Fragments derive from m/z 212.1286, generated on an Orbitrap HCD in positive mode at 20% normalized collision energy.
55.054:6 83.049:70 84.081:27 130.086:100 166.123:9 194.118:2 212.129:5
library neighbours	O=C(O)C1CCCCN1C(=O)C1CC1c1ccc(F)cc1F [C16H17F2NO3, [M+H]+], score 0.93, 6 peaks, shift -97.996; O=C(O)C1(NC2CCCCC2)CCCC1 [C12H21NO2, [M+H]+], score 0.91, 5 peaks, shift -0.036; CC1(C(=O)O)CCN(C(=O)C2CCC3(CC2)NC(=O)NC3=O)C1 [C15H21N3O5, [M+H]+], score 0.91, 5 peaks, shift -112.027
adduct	[M+H]+
formula	C11H17NO3
groups	carboxylic acid, amide, piperidine
name	1-(2-methylcyclopropanecarbonyl)piperidine-2-carboxylic acid
smiles	CC1CC1C(=O)N1CCCCC1C(=O)O
